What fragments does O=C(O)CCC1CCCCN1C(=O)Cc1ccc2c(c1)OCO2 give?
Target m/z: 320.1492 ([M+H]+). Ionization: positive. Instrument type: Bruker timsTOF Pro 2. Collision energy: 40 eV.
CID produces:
(79.055 0.02),(122.097 0.02),(135.045 0.75),(138.092 0.03),(140.108 1.00),(158.118 0.14)
